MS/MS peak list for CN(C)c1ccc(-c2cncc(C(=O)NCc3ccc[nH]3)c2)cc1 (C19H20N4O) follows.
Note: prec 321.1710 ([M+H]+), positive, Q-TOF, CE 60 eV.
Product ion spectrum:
226.098 (100, C13H12N3O+), 183.092 (49, C12H11N2+), 168.069 (14, C11H8N2+), 154.065 (10, C11H8N+), 156.080 (9, C11H10N+), 181.076 (8, C12H9N2+), 80.049 (7, C5H6N+), 155.072 (7, C11H9N+)
Ion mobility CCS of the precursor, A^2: 189.4
